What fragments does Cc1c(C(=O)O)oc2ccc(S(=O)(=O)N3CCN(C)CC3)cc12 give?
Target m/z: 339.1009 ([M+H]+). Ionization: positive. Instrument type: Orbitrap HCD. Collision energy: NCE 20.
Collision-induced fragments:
58.065|18 <C3H8N+>
99.091|9 <C5H11N2+>
100.099|62 <C5H12N2+>
339.101|100 <C15H19N2O5S+>
